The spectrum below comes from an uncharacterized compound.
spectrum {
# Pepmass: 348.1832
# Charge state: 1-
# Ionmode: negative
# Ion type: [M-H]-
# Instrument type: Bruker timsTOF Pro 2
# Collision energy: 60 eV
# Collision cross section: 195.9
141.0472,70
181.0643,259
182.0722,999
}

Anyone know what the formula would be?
C20H23N5O
Can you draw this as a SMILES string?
COCCn1nc(C)c(CNc2c(C#N)cnc3c(C)cccc23)c1C
